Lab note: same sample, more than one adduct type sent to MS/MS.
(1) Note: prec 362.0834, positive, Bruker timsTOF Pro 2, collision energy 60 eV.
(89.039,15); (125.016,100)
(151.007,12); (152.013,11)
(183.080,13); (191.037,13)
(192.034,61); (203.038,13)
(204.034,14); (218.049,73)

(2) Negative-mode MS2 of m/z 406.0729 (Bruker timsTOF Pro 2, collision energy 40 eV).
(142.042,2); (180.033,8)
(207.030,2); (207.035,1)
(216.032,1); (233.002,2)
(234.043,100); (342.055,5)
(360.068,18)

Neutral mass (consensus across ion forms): 361.0761 from 362.0834 as [M+H]+, 361.0747 from 406.0729 as [M+HCOO]-
formula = C18H17Cl2N3O
fragments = from the [M+H]+ precursor, 203.038 C11H8ClN2+; 191.037 C10H8ClN2+; 151.007 C7H4ClN2+; 125.016 C7H6Cl+; 89.039 C7H5+
smiles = Cc1c(Cl)cnc(N2CCC(O)(Cc3cccc(Cl)c3)C2)c1C#N
